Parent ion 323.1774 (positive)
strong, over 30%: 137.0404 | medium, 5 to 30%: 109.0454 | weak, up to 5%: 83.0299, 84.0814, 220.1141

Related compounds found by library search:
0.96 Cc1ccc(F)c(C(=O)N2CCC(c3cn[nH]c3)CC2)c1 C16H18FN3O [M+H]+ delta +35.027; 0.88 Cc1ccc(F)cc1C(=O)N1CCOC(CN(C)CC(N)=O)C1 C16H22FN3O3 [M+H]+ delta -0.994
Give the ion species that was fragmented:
[M+H]+
What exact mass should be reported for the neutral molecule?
322.1693
What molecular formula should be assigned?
C17H23FN2O3
Are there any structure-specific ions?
109.0454 = fluorobenzyl
Assigned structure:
COCCC(=O)N1CCC(NC(=O)c2ccc(F)cc2C)CC1
Identify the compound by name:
4-fluoro-N-[1-(3-methoxypropanoyl)piperidin-4-yl]-2-methylbenzamide
Which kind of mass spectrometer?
Bruker timsTOF Pro 2
Collision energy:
40 eV
CCS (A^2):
176.5
